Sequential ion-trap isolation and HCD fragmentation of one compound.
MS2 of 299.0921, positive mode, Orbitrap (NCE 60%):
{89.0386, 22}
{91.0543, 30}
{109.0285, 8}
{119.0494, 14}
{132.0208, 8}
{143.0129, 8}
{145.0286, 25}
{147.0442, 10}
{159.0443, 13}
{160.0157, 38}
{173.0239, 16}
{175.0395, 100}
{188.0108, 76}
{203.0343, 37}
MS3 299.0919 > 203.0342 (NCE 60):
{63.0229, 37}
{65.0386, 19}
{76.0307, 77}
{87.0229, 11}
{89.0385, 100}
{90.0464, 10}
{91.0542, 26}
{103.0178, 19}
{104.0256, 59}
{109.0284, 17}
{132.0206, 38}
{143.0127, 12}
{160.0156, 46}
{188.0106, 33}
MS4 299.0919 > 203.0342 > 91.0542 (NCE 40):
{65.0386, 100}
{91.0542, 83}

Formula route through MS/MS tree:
C17H15O5+ -(C6H8O)-> C11H7O4+
Q: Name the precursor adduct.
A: [M+H-H2O]+
Q: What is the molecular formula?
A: C17H16O6
Q: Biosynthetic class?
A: Shikimates and Phenylpropanoids; Coumarins; Furocoumarins
Q: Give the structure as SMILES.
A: C=C(C)C(O)COc1c2ccoc2c(OC)c2oc(=O)ccc12
Q: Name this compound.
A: Apaensin
Q: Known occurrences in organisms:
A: Angelica dahurica
